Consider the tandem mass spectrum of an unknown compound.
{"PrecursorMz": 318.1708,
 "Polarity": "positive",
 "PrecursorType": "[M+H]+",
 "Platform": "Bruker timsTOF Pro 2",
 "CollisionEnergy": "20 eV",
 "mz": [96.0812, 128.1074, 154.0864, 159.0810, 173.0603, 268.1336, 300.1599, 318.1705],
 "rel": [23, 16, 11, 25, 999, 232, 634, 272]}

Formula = C18H23NO4
Smiles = COCC1(O)CCN(C(=O)c2oc3c(C)cccc3c2C)CC1
Name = 1-(3,7-dimethyl-1-benzofuran-2-carbonyl)-4-(methoxymethyl)piperidin-4-ol
